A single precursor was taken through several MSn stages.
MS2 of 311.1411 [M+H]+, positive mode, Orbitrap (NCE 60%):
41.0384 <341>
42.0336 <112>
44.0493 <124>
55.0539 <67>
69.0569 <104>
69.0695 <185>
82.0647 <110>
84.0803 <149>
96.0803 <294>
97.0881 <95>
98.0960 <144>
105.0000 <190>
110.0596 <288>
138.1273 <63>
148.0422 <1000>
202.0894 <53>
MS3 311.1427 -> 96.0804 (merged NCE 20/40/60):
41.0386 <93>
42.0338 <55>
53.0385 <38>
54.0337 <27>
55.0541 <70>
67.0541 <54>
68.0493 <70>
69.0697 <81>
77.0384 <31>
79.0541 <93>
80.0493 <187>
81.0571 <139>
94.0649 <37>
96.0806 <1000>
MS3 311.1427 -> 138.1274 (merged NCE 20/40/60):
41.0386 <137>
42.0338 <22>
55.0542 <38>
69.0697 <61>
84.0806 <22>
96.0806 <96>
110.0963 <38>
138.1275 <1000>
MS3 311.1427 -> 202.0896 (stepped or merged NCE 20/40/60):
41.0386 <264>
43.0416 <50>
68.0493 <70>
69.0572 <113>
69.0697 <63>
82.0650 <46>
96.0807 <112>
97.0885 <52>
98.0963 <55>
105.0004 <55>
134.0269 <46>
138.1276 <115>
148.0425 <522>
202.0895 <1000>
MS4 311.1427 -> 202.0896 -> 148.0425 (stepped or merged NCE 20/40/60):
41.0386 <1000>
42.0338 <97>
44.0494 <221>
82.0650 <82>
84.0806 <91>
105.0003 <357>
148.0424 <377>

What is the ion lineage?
C15H23N2O3S+ -(C9H13NO3S)-> C6H10N+
C15H23N2O3S+ -(C6H7NO3S)-> C9H16N+
C15H23N2O3S+ -(C6H7NO)-> C9H16NO2S+ -(C4H6)-> C5H10NO2S+
- Formula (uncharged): C15H22N2O3S
- Structure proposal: Cc1cccc(OCC2CCCN(S(=O)(=O)C3CC3)C2)n1
